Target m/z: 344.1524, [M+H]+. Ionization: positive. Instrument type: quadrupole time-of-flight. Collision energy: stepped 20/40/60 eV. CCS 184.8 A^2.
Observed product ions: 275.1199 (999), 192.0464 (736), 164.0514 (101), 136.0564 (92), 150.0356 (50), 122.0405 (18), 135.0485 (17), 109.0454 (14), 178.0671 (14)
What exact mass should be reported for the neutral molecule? 343.1445. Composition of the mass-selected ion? C17H19FN5O2+. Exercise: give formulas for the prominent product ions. 275.1199 C15H16FN2O2+, 192.0464 C10H7FNO2+, 164.0514 C9H7FNO+, 150.0356 C8H5FNO+, 136.0564 C8H7FN+. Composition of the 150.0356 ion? C8H5FNO+. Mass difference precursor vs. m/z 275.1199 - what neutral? C2H3N3. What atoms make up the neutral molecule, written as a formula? C17H18FN5O2. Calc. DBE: 11. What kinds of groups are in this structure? amide; lactam; benzene ring; pyrrolidine; aryl fluoride. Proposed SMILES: O=C1CCc2cc(C(=O)N3CCCC3Cn3ccnn3)c(F)cc2N1. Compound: 7-fluoro-6-[(2S)-2-[(1H-1,2,3-triazol-1-yl)methyl]pyrrolidine-1-carbonyl]-1,2,3,4-tetrahydroquinolin-2-one.
